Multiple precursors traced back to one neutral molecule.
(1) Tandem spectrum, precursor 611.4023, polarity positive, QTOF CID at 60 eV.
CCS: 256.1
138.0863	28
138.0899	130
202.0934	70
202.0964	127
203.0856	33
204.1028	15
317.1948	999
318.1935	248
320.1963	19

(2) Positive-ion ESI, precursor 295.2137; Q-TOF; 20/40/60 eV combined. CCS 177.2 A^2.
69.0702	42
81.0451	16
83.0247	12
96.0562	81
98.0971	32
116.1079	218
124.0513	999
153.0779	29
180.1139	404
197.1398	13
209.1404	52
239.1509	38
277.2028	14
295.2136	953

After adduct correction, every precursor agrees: 294.2065 from 611.4023 as [2M+Na]+, 294.2064 from 295.2137 as [M+H]+.
formula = C15H26N4O2
fragments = from the [M+H]+ precursor, 209.1404 C10H17N4O+; 180.1139 C9H14N3O+; 124.0513 C5H6N3O+; 116.1079 C6H14NO+; 96.0562 C4H6N3+
smiles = C1C(C(C)(C)O)CN1C(=O)Nc1cc(C)n(C(C)CC)n1
